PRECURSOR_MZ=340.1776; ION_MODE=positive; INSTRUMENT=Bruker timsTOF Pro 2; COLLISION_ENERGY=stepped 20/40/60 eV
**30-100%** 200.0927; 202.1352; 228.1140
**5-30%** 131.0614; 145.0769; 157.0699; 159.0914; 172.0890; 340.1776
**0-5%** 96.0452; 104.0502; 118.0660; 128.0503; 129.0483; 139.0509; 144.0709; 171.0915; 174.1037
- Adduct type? [M+H]+
- Candidate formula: C18H21N5O2
- Putative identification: 4-(2-cyanophenyl)-N-[(5-methyl-1,2-oxazol-3-yl)methyl]-1,4-diazepane-1-carboxamide
- SMILES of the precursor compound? Cc1cc(CNC(=O)N2CCCN(c3ccccc3C#N)CC2)no1
